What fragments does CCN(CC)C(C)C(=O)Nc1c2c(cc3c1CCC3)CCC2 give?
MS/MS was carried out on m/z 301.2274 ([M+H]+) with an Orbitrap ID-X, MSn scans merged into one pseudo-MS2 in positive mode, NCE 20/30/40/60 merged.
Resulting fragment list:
44.0495:252 C2H6N+
72.0806:152 C4H10N+
86.0960:55 C5H12N+
100.1118:999 C6H14N+
301.2276:208 C19H29N2O+
